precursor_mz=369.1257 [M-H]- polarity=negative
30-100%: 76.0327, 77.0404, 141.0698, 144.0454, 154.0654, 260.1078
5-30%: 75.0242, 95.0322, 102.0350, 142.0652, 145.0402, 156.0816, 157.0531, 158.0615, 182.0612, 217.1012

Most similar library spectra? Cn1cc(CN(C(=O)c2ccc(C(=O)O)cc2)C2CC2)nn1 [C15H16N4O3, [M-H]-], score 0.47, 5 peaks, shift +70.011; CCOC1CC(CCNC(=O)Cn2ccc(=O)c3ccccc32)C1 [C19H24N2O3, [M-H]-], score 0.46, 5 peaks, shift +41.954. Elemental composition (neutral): C20H19FN2O4. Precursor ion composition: C20H18FN2O4-. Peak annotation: 260.1078 C18H14NO-; 157.0531 C10H7NO-; 156.0816 C11H10N-; 154.0654 C11H8N-; 144.0454 C9H6NO-; 142.0652 C10H8N-; 141.0698 C11H9-; 95.0322 C6H4F-. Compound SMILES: NC(=O)C1(c2ccccc2)CCN(C(=O)c2ccc(C(=O)O)cc2F)CC1. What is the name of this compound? 4-(4-carbamoyl-4-phenylpiperidine-1-carbonyl)-3-fluorobenzoic acid. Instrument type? Bruker timsTOF Pro 2. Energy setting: 60 eV. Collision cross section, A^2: 199.7.
